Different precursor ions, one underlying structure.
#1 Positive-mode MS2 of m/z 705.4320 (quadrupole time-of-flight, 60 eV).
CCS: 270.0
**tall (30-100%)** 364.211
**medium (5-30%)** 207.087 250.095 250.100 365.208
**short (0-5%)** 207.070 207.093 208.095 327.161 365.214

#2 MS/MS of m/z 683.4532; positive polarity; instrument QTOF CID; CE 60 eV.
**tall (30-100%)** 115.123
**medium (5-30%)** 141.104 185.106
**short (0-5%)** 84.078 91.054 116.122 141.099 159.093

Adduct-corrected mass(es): 341.2214 from 705.4320 as [2M+Na]+; 341.2230 from 683.4532 as [2M+H]+.
Top-ranked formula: C19H27N5O. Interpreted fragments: from the [2M+Na]+ precursor, 364.211 C19H27N5NaO+, 250.095 C13H13N3NaO+. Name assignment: N-[1-(1-benzyl-1H-pyrazol-4-yl)ethyl]-4-ethylpiperazine-1-carboxamide. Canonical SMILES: CCN1CCN(C(=O)NC(C)c2cnn(Cc3ccccc3)c2)CC1.
